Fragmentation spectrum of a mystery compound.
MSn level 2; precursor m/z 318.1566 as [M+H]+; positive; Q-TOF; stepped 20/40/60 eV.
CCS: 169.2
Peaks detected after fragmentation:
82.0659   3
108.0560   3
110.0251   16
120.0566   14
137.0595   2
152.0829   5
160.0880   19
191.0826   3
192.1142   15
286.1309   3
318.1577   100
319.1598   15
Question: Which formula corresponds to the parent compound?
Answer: C15H19N5O3
Question: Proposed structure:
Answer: COC1CC(CNC(=O)c2ncoc2C)N(c2ccncn2)C1
